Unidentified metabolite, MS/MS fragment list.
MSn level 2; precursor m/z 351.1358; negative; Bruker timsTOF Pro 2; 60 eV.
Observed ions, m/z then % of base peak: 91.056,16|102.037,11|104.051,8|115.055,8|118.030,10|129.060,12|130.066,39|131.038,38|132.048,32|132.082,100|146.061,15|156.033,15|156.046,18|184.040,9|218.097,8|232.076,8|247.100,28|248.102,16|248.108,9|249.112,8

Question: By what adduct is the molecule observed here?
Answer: [M-H]-
Question: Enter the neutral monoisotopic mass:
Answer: 352.1423
Question: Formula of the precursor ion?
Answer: C20H19N2O4-
Question: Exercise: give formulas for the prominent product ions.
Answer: 156.046 C10H6NO-; 156.033 C9H4N2O-; 146.061 C9H8NO-; 132.082 C9H10N-; 132.048 C8H6NO-; 131.038 C8H5NO-; 130.066 C9H8N-; 91.056 C7H7-
Question: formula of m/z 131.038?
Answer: C8H5NO-
Question: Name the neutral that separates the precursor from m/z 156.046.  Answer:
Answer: C10H13NO3
Question: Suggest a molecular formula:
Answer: C20H20N2O4
Question: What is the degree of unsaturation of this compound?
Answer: 12
Question: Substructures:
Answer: carboxylic acid, amide, benzene ring
Question: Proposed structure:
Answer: CN(C)C(=O)c1cccc(C(=O)Nc2ccc(C3CC3C(=O)O)cc2)c1
